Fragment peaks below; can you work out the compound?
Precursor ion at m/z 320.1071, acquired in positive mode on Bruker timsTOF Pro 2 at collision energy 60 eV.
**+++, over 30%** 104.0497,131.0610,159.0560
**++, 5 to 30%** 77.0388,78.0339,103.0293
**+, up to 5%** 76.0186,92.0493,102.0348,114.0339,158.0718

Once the [M+H]+ adduct is accounted for, M = 320.1071 - 1.0073 = 319.0998 Da.
Mass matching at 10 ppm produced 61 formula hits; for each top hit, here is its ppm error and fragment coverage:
C15H15ClFN5 -0.6 ppm, 100%
C13H11F2N7O +1.6 ppm, 100%
C10H12F3N7O2 -2.0 ppm, 100%
C15H17N3O3S +2.4 ppm, 100%
C13H14FN7S -5.4 ppm, 100%
While C15H17N3O3S and C15H15ClFN5 explain an equal share of the peaks, the assignment goes to C15H17N3O3S (+2.4 ppm, RDBE 9).
Sub-formulas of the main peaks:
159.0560 C9H7N2O+, loss of C6H11NO2S
158.0718 C9H8N3+, loss of C6H10O3S
131.0610 C8H7N2+, loss of C7H11NO3S
Substructures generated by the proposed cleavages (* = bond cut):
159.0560 *C(=O)c1cn2c(C)cccc2n1
131.0610 *c1cn2c(C)cccc2n1
Confirmed: Cc1cccc2nc(C(=O)N3CCSCC3CC(=O)O)cn12 (C15H17N3O3S).
